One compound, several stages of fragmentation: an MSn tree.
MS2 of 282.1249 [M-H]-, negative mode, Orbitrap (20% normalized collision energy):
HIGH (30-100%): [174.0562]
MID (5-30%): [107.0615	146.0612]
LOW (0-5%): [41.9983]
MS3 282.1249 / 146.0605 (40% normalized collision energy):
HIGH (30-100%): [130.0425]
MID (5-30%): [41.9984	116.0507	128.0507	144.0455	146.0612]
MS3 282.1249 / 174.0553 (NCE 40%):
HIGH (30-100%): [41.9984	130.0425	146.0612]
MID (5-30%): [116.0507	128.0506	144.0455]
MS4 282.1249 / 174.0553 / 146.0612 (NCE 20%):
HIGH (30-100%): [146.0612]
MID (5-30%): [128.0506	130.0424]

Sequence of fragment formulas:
C16H16N3O2-, minus C7H8N2O gives C9H8NO-
C16H16N3O2-, minus C6H8N2 gives C10H8NO2-, minus CO gives C9H8NO-
Formula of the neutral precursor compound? C16H17N3O2. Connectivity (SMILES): c1cncc(C)c1NC(=O)NC1c2ccccc2CC1O.
